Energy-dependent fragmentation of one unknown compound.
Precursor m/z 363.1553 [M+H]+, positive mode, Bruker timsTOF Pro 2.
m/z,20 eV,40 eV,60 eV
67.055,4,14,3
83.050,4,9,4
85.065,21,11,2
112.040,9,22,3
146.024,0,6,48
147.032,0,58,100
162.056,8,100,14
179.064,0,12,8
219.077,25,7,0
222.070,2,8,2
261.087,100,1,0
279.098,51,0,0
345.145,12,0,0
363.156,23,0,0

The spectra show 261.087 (C13H13N2O4+) as the strongest signal at low energy, with 147.032 (C8H5NO2+) taking its place at high energy.
Fragments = 345.145 C18H21N2O5+; 279.098 C13H15N2O5+; 261.087 C13H13N2O4+; 219.077 C11H11N2O3+; 162.056 C9H8NO2+; 147.032 C8H5NO2+; 146.024 C8H4NO2+; 112.040 C5H6NO2+
Formula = C18H22N2O6
Smiles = COc1cc(C#N)ccc1OCC(=O)N(CCC(=O)O)C1CCOCC1
